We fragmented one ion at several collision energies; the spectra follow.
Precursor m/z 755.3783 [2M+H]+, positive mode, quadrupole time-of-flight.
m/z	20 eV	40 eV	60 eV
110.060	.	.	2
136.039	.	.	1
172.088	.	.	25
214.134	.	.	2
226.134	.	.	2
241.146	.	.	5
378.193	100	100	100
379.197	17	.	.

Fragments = 378.193 C21H24N5O2+, 172.088 C10H10N3+
Formula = C21H23N5O2
Smiles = Cn1c(C(=O)N2Cc3cnn(-c4ccccn4)c3CC(C)(C)C2)cccc1=O
